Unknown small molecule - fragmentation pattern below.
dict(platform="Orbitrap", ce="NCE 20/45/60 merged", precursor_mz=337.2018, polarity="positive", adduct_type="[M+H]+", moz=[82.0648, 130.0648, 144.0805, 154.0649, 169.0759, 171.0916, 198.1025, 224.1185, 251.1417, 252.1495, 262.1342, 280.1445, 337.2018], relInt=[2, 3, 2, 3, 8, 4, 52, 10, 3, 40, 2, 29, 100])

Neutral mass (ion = [M+H]+): 337.2018 - 1.0073 = 336.1945 Da.
5 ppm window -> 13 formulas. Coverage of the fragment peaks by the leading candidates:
C10H22F2N10O -0.3 ppm, 51%
C12H28N6O3S +0.5 ppm, 36%
C20H24N4O -1.5 ppm, 100%
C13H21FN10 +3.1 ppm, 74%
C20H24N4O is favoured by the fragmentation data (-1.5 ppm; RDBE 11).
Breaking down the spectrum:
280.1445 C17H18N3O+, loss of C3H7N
252.1495 C16H18N3+, loss of C4H7NO
224.1185 C14H14N3+, loss of C6H11NO
198.1025 C12H12N3+, loss of C8H13NO
171.0916 C11H11N2+, loss of C9H14N2O
169.0759 C11H9N2+, loss of C9H16N2O
154.0649 C11H8N+, loss of C9H17N3O
Fragment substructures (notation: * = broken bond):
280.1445 *C(=O)C1CCN(c2ccc(-c3ccccc3C)nn2)CC1
252.1495 *C1CCN(c2ccc(-c3ccccc3C)nn2)CC1
171.0916 *c1ccc(-c2ccccc2C)nn1
169.0759 *c1ccc(-c2ccccc2C)nn1
Hence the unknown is Cc1ccccc1-c1ccc(N2CCC(C(=O)NC3CC3)CC2)nn1, corresponding to C20H24N4O.
